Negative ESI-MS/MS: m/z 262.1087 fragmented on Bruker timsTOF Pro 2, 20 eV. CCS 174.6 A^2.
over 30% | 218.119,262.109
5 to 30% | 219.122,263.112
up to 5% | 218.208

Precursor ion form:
[M-H]-
Computed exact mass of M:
263.1158
Which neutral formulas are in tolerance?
C14H17NO4 (+0.8 ppm), C12H19F2NOS (+1.7 ppm), C7H17N7O2S (-1.8 ppm), C9H17F4NO3 (+5.8 ppm), C12H14FN5O (-8.6 ppm); 14 CHNOPSFCl formulas within 10 ppm
Neutral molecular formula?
C14H17NO4
Anyone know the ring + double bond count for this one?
7
Annotated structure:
CC1(CNC(=O)c2ccc(C(=O)O)cc2)CCOC1
